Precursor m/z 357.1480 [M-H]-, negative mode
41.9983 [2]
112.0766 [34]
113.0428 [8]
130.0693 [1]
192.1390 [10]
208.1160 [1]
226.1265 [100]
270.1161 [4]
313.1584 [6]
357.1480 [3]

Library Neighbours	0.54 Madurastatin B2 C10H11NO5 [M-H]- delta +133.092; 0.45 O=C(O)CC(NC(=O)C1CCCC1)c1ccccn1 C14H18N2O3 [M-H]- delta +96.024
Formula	C16H26N2O5S
Neutral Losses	CO2 (carbon dioxide) to 313.1584
Class	Organic acids and derivatives > Carboxylic acids and derivatives > Amino acids, peptides, and analogues
Name	Cilastatin
Smiles	CC1(C)CC1C(=O)NC(=CCCCCSCC(N)C(=O)O)C(=O)O
Instrument	Orbitrap ID-X
Collision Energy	NCE 30
